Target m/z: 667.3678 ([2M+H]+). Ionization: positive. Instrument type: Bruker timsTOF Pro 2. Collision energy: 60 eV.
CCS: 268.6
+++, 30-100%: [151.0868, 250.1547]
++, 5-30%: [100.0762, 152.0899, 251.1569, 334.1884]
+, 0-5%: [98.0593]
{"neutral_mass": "333.1801", "precursor_ion": "C32H47N10O6+", "fragments": "334.1884 C16H24N5O3+, 250.1547 C13H20N3O2+, 151.0868 C8H11N2O+, 100.0762 C5H10NO+", "formula": "C16H23N5O3", "rdbe": "8", "groups": "amide; methoxy; pyrrolidine; pyrazole", "smiles": "o1nc(C)nc1C1CC(OC)CN1C(=O)c1cc(C(C)(C)C)n[nH]1"}
